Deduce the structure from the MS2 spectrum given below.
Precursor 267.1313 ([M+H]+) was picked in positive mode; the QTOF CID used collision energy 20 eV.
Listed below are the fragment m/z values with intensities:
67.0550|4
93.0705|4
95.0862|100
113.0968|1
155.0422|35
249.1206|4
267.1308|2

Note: [M+H]+ assumed; M = 267.1313 - 1.0073 = 266.1240 Da.
formula_candidates=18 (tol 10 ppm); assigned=C14H16F2N2O; error=+3.6 ppm; rdbe=7
Can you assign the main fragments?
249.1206 C14H15F2N2+, loss of water (H2O)
155.0422 C7H5F2N2+, loss of C7H12O
95.0862 C7H11+, loss of C7H6F2N2O
67.0550 C5H7+, loss of C9H10F2N2O
Fragment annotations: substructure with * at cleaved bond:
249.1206 *CC1(C)CCCC1Nc1c(F)cc(C#N)cc1F
155.0422 *Nc1c(F)cc(C#N)cc1F
95.0862 *CC1(C)CCCC1*
It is 3,5-difluoro-4-{[2-(hydroxymethyl)-2-methylcyclopentyl]amino}benzonitrile, C14H16F2N2O; SMILES string CC1(CO)CCCC1Nc1c(F)cc(C#N)cc1F.
